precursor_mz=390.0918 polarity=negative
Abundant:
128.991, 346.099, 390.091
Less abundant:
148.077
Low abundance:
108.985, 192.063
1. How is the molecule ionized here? [M-H]-
2. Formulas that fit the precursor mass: C21H17N3O3S (0.0 ppm), C20H19ClFNO4 (+1.1 ppm), C24H13F4N (+1.7 ppm), C12H17F4N3O7 (-3.0 ppm), C13H24ClFNO7P (+7.1 ppm); 152 CHNOPSFCl formulas within 10 ppm
3. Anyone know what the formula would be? C20H19ClFNO4
4. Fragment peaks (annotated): 346.099 C19H18ClFNO2-; 128.991 C6H3ClF-; 108.985 C6H2Cl-
5. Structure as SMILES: O=C(CCc1ccc(C(=O)O)cc1)NC1CCOC1c1ccc(Cl)c(F)c1
6. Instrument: Bruker timsTOF Pro 2
7. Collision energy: 20/40/60 eV combined
8. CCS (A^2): 195.3
